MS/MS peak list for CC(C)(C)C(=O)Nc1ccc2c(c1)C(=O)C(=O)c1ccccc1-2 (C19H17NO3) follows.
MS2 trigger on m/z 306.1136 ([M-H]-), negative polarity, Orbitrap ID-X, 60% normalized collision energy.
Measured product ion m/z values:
41.9981:100 [CNO-] 249.0422:50 [C15H7NO3-] 222.0553:11 [C14H8NO2-] 192.0450:10 [C13H6NO-]
220.0398:8 [C14H6NO2-] 165.0578:4 [C12H7N-] 221.0476:3 [C14H7NO2-]
